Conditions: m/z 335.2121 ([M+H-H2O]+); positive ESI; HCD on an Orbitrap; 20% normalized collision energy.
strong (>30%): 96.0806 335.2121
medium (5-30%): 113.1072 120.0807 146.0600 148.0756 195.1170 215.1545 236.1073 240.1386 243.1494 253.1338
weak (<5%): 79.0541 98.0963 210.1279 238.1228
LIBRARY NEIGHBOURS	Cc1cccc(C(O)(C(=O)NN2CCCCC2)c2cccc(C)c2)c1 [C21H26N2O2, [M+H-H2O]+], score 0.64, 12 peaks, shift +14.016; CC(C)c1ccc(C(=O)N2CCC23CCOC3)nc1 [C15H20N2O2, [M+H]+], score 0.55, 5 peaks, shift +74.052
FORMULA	C22H28N2O2
FRAGMENTS	236.1073 C16H14NO+, 148.0756 C9H10NO+, 96.0806 C6H10N+
SMILES	Cc1ccc(C(O)(C(=O)NNC2CCCCC2)c2ccc(C)cc2)cc1
NAME	N'-cyclohexyl-2-hydroxy-2,2-bis(4-methylphenyl)acetohydrazide
